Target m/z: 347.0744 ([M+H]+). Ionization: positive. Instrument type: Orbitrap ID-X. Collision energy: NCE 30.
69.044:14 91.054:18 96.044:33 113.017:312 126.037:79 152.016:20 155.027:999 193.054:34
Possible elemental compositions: C13H13ClF6N2 (-0.1 ppm), C14H14N6OS2 (+0.2 ppm), C21H12ClFN2 (-0.5 ppm), C15H13F3O6 (+2.0 ppm); 59 CHNOPSFCl formulas within 5 ppm. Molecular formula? C14H14N6OS2. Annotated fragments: 193.054 C8H9N4S+, 155.027 C6H7N2OS+, 113.017 C4H5N2S+. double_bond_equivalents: 11. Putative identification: N-[4-({[4-methyl-5-(pyridin-4-yl)-4H-1,2,4-triazol-3-yl]sulfanyl}methyl)-1,3-thiazol-2-yl]acetamide. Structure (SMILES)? CC(=O)Nc1nc(CSc2nnc(-c3ccncc3)n2C)cs1.
